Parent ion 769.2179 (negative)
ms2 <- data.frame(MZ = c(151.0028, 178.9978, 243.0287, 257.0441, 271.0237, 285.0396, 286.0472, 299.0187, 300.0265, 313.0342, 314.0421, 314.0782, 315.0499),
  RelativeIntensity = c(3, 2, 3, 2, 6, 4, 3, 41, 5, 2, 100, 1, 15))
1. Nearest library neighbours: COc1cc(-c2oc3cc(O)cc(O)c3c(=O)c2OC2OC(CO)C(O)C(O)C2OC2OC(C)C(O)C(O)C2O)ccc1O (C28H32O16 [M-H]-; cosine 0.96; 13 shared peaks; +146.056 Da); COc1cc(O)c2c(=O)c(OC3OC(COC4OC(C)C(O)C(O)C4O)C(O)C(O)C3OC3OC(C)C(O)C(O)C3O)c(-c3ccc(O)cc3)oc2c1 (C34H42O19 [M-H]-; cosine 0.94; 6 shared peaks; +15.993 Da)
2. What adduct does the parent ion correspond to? [M-H]-
3. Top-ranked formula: C34H42O20
4. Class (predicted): Flavonoids / Flavonoid glycosides
5. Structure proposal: COc1cc(-c2oc3cc(O)cc(O)c3c(=O)c2OC2OC(COC3OC(C)C(O)C(O)C3O)C(O)C(O)C2OC2OC(C)C(O)C(O)C2O)ccc1O
6. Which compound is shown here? Typhaneoside
7. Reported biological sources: Calendula officinalis
8. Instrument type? Orbitrap ID-X
9. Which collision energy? 45% (normalized)
